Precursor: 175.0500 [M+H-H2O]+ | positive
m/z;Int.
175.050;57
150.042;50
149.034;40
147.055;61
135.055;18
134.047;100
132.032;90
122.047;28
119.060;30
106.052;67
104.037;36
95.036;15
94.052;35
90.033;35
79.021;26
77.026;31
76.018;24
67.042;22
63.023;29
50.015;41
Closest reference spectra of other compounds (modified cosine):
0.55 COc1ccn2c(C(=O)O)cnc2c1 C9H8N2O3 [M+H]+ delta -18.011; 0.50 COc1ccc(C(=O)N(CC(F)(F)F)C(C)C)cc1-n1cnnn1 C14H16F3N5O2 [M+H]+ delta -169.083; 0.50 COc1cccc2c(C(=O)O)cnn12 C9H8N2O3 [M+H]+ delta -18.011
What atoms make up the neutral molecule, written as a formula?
C9H8N2O3
Which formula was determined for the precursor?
C9H7N2O2+
Losses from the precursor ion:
C2H2 (acetylene) to 149.034; CO (carbon monoxide) to 147.055
What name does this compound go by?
7-METHOXYIMIDAZO[1,2-A]PYRIDINE-8-CARBOXYLIC ACID
Tentative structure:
COc1ccn2ccnc2c1C(=O)O
Instrument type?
Orbitrap ID-X, MSn scans merged into one pseudo-MS2
CE:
NCE 20/40/45/60 merged
